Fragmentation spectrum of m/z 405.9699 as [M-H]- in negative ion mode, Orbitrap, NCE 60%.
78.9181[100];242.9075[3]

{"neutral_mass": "406.9771", "formula": "C14H15BrClNO6", "smiles": "OCC1OC(Oc2c[nH]c3ccc(Br)c(Cl)c23)C(O)C(O)C1O", "name": "X-Gal"}
